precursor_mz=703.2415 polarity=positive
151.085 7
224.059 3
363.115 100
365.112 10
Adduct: [2M+Na]+
Formula: C16H21FN2O3S
Rdbe: 7
Smiles: C(SCC(=O)NCC(=O)N1CCCC1)c1cc(F)ccc1OC
Instrument: Bruker timsTOF Pro 2
Collision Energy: 60 eV
Ccs: 253.9
